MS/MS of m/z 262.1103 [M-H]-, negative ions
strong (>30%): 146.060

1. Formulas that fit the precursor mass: C15H13N5 (+1.8 ppm), C12H14FN5O (-2.5 ppm), C11H18FNO5 (+2.6 ppm), C14H18ClN3 (-5.1 ppm), C9H15F2N5O2 (-6.9 ppm); 13 CHNOPSFCl formulas within 10 ppm
2. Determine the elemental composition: C15H13N5
3. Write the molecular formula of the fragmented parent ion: C15H12N5-
4. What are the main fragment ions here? 146.060 C7H6N4-
5. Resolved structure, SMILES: Cc1n[nH]c2ncc(NCc3cccc(C#N)c3)cc12
6. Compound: 3-[({3-methyl-1H-pyrazolo[3,4-b]pyridin-5-yl}amino)methyl]benzonitrile
7. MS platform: Bruker timsTOF Pro 2
8. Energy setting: stepped 20/40/60 eV
9. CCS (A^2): 169.7
